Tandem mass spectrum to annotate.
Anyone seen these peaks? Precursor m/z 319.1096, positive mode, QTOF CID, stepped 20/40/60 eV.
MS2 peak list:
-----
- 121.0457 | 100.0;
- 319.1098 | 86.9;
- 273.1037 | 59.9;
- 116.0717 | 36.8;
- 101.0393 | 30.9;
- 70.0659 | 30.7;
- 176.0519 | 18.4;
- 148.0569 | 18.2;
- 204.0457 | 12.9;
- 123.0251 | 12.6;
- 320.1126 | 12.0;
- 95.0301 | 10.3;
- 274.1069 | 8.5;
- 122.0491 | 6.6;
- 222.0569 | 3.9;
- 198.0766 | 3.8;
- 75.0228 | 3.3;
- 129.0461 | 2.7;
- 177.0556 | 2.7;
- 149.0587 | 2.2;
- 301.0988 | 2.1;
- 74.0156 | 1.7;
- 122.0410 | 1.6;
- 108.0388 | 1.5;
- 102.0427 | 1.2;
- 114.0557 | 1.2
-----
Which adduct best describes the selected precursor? [M+H]+. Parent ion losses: CH2O2 (formic acid (or H2O + CO)) to 273.1037. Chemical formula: C16H15FN2O4. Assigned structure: c1(-c2ccc(F)cc2)nc(CC(=O)N2CCCC2C(=O)O)co1.
